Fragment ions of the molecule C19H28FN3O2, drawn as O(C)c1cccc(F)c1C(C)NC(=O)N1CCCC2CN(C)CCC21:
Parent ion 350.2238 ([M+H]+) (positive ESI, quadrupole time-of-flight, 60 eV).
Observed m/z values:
>30%: 103.0547,153.0714,110.0969,77.0392,138.0479 | 5-30%: 95.0858,124.1125,70.0657
CCS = 183.5
